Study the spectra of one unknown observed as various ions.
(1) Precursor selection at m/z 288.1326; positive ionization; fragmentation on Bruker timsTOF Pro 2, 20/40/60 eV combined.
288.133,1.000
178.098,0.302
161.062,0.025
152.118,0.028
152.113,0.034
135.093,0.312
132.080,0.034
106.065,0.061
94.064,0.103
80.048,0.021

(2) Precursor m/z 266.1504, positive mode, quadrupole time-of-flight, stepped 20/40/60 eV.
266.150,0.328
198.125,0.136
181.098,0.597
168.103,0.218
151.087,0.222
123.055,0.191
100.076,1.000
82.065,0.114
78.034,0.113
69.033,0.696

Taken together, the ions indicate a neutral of 265.1434 from 288.1326 as [M+Na]+; 265.1431 from 266.1504 as [M+H]+.
Formula: C13H19N3O3
Fragments: from the [M+Na]+ precursor, 178.098 C9H12N3O+, 135.093 C8H11N2+, 132.080 C9H10N+, 106.065 C7H8N+, 94.064 C6H8N+
Smiles: n1oc(C2(NC(=O)C3CC3)CCOCC2)nc1CC
